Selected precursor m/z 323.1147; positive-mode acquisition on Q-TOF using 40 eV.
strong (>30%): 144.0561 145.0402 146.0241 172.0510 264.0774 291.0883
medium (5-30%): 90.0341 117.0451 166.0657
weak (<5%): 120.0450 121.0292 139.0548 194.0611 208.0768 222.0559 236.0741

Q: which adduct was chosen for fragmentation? [M+H]+. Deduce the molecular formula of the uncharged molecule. C17H14N4O3. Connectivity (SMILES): COC(=O)c1ccccc1NC(=O)c1cccc(-n2cncn2)c1.
